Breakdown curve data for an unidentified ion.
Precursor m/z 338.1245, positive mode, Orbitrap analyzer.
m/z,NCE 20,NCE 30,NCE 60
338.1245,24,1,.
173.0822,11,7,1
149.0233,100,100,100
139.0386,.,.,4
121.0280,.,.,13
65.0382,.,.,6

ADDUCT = [M+H]+
FORMULA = C17H15N5O3
SMILES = Cn1cc(-c2nccnc2CNC(=O)c2ccc3c(c2)OCO3)cn1
